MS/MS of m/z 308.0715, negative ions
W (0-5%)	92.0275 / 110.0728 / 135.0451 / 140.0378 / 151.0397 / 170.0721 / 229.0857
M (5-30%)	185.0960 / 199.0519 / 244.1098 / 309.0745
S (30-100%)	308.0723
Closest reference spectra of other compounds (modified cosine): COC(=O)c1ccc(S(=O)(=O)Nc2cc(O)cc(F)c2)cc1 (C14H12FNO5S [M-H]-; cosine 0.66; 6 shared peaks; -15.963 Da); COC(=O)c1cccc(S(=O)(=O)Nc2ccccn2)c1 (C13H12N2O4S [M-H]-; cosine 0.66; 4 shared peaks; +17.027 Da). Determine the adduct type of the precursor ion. [M-H]-. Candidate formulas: C7H14F3N3O7 (+1.3 ppm), C13H15N3O4S (+1.5 ppm), C16H14F3NS (-3.7 ppm), C13H15F4NOS (-7.3 ppm); 56 CHNOPSFCl formulas within 10 ppm. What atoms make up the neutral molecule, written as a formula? C13H15N3O4S. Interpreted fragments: 135.0451 C8H7O2-. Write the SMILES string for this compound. COC(=O)c1ccc(S(=O)(=O)Nc2cc(C)nn2C)cc1. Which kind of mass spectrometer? Bruker timsTOF Pro 2. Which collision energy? 20/40/60 eV combined. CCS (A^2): 172.8.
